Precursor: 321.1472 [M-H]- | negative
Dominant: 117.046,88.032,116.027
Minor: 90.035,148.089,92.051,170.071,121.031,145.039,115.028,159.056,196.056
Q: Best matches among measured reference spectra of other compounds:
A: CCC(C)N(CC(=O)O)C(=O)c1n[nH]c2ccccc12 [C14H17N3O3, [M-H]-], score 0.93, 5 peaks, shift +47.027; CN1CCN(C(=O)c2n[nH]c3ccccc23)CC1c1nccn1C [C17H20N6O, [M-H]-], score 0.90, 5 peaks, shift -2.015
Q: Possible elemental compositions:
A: C17H18N6O (+0.8 ppm), C13H23F5O3 (-7.0 ppm), C11H23ClN6O3 (+7.6 ppm), C17H23FN2OS (+9.2 ppm), C8H21F3N6O4 (-9.8 ppm); 39 CHNOPSFCl formulas within 10 ppm
Q: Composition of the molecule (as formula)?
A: C17H18N6O
Q: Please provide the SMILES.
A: CCNc1cc2c(nn1)CCN(C(=O)c1n[nH]c3ccccc13)C2
Q: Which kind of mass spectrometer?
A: Bruker timsTOF Pro 2
Q: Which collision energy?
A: 60 eV
Q: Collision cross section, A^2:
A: 184.6
